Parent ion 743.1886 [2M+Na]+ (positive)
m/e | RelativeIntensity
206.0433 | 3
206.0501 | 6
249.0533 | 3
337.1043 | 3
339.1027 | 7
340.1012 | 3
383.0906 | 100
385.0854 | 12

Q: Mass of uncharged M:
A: 360.0989
Q: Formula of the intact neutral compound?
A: C17H17ClN4O3
Q: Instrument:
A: Bruker timsTOF Pro 2
Q: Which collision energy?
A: 40 eV
Q: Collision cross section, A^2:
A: 275.0
